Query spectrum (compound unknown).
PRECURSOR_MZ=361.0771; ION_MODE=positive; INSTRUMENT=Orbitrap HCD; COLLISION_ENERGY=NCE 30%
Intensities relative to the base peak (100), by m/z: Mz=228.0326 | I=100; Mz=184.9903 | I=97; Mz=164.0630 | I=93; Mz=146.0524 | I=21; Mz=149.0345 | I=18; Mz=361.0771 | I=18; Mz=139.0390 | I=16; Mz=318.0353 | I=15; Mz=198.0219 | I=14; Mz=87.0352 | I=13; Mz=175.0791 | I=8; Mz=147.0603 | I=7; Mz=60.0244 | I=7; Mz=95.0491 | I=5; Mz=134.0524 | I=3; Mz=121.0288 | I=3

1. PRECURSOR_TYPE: [M+H]+
2. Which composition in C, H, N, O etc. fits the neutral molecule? C13H14F2N4O4S
3. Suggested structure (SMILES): CN(Cc1ncnn1CC(F)F)S(=O)(=O)c1ccc(C(=O)O)cc1
